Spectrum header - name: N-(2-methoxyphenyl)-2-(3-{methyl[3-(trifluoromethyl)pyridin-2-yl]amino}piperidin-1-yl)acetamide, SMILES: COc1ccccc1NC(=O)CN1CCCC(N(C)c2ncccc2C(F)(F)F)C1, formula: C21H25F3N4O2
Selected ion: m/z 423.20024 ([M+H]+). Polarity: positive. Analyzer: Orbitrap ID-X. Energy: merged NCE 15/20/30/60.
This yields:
strong (>30%): 96.08043 247.14416 423.20031
medium (5-30%): 84.08046 112.07539 124.07539 136.07539
weak (<5%): 68.04915 69.06948 201.06310 217.13382
